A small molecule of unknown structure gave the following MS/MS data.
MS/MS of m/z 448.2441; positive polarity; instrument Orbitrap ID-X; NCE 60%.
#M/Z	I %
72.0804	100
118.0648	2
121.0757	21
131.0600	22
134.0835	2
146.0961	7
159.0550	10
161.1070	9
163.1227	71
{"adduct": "[M+H]+", "formula": "C24H29N7O2", "groups": "amide, aniline nitrogen, benzene ring, pyrrolidine", "smiles": "CCCC(NC(=O)Cc1ccc(-n2cnnn2)cc1)C(=O)Nc1cccc(N2CCCC2)c1"}
